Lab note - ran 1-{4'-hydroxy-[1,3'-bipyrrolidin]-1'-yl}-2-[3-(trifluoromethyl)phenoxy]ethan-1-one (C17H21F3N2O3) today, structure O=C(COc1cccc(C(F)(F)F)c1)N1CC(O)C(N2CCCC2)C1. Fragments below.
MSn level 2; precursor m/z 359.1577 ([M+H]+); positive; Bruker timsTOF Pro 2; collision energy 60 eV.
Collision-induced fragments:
175.0372 , 20 | 173.0330 , 13 | 147.0420 , 12 | 145.0263 , 100 | 137.1076 , 7 | 127.0359 , 39 | 124.0762 , 15 | 111.0921 , 14 | 110.0964 , 5 | 110.0610 , 12 | 108.0815 , 4 | 97.0889 , 14 | 96.0814 , 21 | 94.0660 , 5 | 84.0816 , 31 | 82.0657 , 5 | 81.0580 , 9 | 80.0503 , 17 | 70.0658 , 6 | 68.0506 , 5
